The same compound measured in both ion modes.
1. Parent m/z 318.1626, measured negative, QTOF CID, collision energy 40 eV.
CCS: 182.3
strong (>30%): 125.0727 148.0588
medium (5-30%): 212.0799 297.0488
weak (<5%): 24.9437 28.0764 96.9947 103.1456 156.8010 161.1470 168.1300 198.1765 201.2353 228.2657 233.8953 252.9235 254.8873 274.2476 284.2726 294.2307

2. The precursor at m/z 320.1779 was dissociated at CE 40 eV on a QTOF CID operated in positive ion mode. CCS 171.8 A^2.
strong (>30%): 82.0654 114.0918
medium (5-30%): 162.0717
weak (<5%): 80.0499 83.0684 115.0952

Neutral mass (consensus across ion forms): 319.1699 from 318.1626 as [M-H]-; 319.1706 from 320.1779 as [M+H]+
Formula	C17H22FN3O2
Fragments	from the [M+H]+ precursor, 162.0717 C10H9FN+, 114.0918 C6H12NO+, 82.0654 C5H8N+
Smiles	COC1CC(C(=O)NCCc2c[nH]c3cc(F)ccc23)N(C)C1
